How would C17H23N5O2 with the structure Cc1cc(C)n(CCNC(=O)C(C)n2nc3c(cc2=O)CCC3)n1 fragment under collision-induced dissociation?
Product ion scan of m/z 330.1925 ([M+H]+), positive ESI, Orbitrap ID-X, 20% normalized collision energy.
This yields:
strong (>30%): 191.081 [C10H11N2O2+] 330.192 [C17H24N5O2+]
medium (5-30%): 150.091 163.087 [C9H11N2O+] 190.134 [C11H16N3+]
weak (<5%): 136.087 [C7H10N3+] 140.118 [C7H14N3+] 161.096 234.124 [C12H16N3O2+]
